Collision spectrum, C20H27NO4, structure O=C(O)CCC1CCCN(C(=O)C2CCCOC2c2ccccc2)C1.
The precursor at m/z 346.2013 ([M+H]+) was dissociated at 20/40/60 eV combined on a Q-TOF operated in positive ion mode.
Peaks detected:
big peaks, above 30% of base peak | 96.0815; 140.1077; 346.2017
mid-size peaks, 5-30% | 91.0547; 95.0860; 117.0702; 138.0918; 145.0652; 158.1179; 166.0868; 184.0973; 246.1496
small peaks, below 5% | 81.0704; 123.0807; 140.0712; 156.1027
CCS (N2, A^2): 179.3
